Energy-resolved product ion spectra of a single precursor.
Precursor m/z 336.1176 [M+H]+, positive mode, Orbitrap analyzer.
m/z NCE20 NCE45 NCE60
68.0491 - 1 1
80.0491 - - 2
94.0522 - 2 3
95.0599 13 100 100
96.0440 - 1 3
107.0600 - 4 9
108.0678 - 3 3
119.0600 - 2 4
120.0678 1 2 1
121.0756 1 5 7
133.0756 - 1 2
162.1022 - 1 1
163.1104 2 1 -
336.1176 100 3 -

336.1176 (C16H19FN3O2S+) dominates at low energy and 95.0599 (C5H7N2+) at high energy.
1. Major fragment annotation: 95.0599 C5H7N2+
2. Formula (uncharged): C16H18FN3O2S
3. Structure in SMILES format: Cc1cc(S(=O)(=O)N2CCN(c3ccccn3)CC2)ccc1F
4. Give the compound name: 1-(4-Fluoro-3-methyl-benzenesulfonyl)-4-pyridin-2-yl-piperazine
